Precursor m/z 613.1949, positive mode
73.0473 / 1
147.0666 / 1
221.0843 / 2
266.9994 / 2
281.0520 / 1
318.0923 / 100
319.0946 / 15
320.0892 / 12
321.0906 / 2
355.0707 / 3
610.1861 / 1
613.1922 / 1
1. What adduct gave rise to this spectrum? [2M+Na]+
2. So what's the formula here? C10H21N3O3S2
3. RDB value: 2
4. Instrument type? Bruker timsTOF Pro 2
5. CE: 20/40/60 eV combined
6. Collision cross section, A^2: 232.6
